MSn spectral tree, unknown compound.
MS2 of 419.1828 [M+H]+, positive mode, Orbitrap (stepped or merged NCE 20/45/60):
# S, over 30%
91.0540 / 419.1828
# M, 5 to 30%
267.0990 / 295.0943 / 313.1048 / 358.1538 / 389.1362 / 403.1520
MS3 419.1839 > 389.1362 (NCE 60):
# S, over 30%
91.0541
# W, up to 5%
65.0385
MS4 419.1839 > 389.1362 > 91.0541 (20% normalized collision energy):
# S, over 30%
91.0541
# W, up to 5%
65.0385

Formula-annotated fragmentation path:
C22H23N6O3+ -(C2H6)-> C20H17N6O3+ -(C13H10N6O3)-> C7H7+
Formula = C22H22N6O3
Smiles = COc1cc(Nc2nc(NCc3ccccc3)c3nccnc3n2)cc(OC)c1OC
